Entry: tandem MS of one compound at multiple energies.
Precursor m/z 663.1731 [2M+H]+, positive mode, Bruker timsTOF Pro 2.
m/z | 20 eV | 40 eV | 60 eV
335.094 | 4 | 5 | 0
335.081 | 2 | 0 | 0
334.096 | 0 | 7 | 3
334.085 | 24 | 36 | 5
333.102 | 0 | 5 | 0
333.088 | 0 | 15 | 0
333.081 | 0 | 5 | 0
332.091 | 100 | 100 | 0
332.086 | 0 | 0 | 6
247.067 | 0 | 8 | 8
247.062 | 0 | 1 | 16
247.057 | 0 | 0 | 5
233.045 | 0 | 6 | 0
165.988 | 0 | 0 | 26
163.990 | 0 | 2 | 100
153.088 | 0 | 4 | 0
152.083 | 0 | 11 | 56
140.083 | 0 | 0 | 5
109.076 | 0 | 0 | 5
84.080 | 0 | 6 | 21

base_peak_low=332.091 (C15H15ClN5O2+); base_peak_high=163.990 (C8H3ClNO+)
Q: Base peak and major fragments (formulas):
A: 332.091 C15H15ClN5O2+; 247.062 C13H12ClN2O+; 163.990 C8H3ClNO+; 84.080 C5H10N+
Q: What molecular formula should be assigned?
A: C15H14ClN5O2
Q: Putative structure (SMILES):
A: N#Cc1ccc(Cl)c(C(=O)N2CCCCC2c2nc(=O)[nH][nH]2)c1
Q: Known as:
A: 4-chloro-3-[2-(5-oxo-2,5-dihydro-1H-1,2,4-triazol-3-yl)piperidine-1-carbonyl]benzonitrile
